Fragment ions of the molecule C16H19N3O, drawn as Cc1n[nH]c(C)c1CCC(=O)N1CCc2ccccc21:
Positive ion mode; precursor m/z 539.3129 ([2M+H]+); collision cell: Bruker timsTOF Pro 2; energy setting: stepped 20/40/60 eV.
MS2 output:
109.0765 51
120.0810 13
151.0869 26
162.0942 2
270.1603 100
CCS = 231.3
